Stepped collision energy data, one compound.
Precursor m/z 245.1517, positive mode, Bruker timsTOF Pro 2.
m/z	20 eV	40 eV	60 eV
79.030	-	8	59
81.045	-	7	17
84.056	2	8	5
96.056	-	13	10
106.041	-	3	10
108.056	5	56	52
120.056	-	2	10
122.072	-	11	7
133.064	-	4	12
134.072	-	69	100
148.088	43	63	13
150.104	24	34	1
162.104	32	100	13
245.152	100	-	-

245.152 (C12H17N6+) is most intense at low collision energy but is overtaken by 134.072 (C7H8N3+) at high collision energy.
What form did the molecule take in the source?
[M+H]+
Formula:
C12H16N6
Connectivity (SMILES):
c1(C2CCCCN2c2ncccn2)n[nH]c(C)n1
